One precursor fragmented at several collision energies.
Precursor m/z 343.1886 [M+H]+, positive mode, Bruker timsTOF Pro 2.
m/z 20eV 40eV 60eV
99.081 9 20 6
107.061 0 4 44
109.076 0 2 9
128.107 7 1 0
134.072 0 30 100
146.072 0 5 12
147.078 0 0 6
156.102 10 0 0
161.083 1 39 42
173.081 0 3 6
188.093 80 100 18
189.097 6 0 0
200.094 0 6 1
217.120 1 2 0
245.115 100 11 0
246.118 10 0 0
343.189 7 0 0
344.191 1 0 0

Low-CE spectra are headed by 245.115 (C11H13N6O+); high-CE spectra are headed by 134.072 (C7H8N3+).
Write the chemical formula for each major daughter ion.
245.115 C11H13N6O+; 188.093 C9H10N5+; 146.072 C8H8N3+; 134.072 C7H8N3+; 99.081 C6H11O+
MolecularFormula:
C17H22N6O2
Give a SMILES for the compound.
Cc1cc(C)n2ncc(-c3noc(CNC(=O)CC(C)(C)C)n3)c2n1
